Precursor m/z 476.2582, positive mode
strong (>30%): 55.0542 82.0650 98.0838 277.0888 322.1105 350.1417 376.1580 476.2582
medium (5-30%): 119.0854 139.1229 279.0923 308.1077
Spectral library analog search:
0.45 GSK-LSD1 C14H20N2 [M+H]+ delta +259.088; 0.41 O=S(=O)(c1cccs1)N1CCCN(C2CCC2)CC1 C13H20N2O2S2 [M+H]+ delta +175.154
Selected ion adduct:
[M+H]+
Candidate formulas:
C18H43ClN5O3PS (-0.7 ppm), C18H34F5N7S (-1.5 ppm), C17H37Cl2F2N9 (-1.6 ppm), C26H30FN7O (+2.8 ppm); 73 CHNOPSFCl formulas within 5 ppm
Molecular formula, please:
C26H30FN7O
What's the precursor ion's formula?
C26H31FN7O+
Which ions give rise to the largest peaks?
376.1580 C21H19FN5O+; 350.1417 C19H17FN5O+; 98.0838 C5H10N2+; 82.0650 C5H8N+; 55.0542 C4H7+
Q: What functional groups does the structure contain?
methoxy, tertiary amine, benzene ring, pyridine, piperidine, piperazine, pyrazole
What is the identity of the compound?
ALK2-IN-4
SMILES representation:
COc1cc2c(-c3cnn4cc(N5CCC(N6CCN(C)CC6)CC5)cnc34)ccnc2cc1F
MS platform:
Orbitrap ID-X, MSn scans merged into one pseudo-MS2
CE:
merged NCE 20/40/45/60
